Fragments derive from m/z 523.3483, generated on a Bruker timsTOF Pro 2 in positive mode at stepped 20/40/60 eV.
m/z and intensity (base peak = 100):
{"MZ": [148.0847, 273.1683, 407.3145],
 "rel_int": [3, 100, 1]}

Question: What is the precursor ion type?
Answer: [2M+Na]+
Question: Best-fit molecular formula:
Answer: C13H22N4O
Question: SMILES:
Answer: CN(Cc1nccn1C)C(=O)NC1CCCCC1
Question: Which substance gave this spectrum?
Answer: 1-cyclohexyl-3-methyl-3-[(1-methyl-1H-imidazol-2-yl)methyl]urea
